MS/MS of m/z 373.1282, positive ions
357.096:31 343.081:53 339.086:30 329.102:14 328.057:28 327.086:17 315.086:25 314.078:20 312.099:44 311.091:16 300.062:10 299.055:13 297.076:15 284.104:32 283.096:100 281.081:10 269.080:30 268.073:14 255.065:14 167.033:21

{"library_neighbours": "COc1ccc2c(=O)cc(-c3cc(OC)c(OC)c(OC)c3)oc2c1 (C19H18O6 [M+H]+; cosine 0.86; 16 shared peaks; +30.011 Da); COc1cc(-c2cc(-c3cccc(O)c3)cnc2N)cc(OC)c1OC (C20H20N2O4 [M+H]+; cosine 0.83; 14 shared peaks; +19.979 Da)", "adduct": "[M+H]+", "formula": "C20H20O7", "precursor_ion": "C20H21O7+", "fragments": "343.081 C18H15O7+, 312.099 C18H16O5+, 283.096 C17H15O4+", "class": "Flavonoids", "smiles": "c1c(-c2cc(=O)c3c(OC)cc(OC)cc3o2)cc(OC)c(OC)c1OC", "name": "5,7,3',4',5'-Pentamethoxyflavone", "main_family": "Rutaceae", "instrument": "Orbitrap ID-X", "collision_energy": "60% (normalized)"}
